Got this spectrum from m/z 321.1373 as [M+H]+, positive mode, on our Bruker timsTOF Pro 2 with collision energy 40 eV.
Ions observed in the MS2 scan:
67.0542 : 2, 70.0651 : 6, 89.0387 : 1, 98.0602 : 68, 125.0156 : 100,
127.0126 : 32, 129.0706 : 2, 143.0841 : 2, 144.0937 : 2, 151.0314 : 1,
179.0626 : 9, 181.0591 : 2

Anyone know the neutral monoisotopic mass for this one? 320.1292. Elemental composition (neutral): C17H21ClN2O2. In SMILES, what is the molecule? O=C1CCCC(C(=O)NCC2(c3ccc(Cl)cc3)CCC2)N1. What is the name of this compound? (2R)-N-{[1-(4-chlorophenyl)cyclobutyl]methyl}-6-oxopiperidine-2-carboxamide.
